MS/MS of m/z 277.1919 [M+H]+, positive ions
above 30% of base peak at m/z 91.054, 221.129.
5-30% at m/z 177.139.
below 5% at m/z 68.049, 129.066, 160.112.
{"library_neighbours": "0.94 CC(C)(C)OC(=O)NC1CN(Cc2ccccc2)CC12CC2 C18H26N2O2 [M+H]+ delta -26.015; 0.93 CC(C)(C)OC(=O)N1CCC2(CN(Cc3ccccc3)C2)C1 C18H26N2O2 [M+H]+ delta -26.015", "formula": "C16H24N2O2", "diagnostic_ions": "91.054 = benzyl/tropylium", "groups": "tertiary amine, carbamate, benzene ring, pyrrolidine", "smiles": "CC(C)(C)OC(=O)NC1CCN(Cc2ccccc2)C1", "instrument": "Orbitrap ID-X", "collision_energy": "NCE 30"}
